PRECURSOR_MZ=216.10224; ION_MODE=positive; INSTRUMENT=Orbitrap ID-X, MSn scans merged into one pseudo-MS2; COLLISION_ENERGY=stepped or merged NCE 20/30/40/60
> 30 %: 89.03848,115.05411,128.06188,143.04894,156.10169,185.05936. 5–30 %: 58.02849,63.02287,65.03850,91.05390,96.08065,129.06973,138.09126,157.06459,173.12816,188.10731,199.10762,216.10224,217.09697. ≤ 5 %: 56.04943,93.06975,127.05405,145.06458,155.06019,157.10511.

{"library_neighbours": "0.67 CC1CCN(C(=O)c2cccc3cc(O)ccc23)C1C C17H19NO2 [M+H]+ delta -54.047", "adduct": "[M+H-H2O]+", "neutral_mass": "233.1052", "formula": "C13H15NO3", "smiles": "CN1C(=O)CCC(C(=O)O)C1c1ccccc1"}
